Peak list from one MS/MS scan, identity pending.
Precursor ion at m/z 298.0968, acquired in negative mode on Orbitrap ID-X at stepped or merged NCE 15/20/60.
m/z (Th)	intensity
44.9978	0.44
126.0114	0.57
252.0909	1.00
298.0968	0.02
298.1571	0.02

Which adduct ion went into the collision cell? [M+HCOO]-. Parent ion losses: CH2O2 (formic acid from the adduct) to 252.0909. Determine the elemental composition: C12H16ClN3O. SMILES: O=C(Nc1cccc(Cl)c1)NC1CCNCC1.
